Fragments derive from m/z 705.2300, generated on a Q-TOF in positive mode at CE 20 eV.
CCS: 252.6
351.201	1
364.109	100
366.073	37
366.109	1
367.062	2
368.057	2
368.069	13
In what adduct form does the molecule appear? [2M+Na]+. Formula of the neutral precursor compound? C18H19N3O2S. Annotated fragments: 364.109 C18H19N3NaO2S+. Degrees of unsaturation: 11.
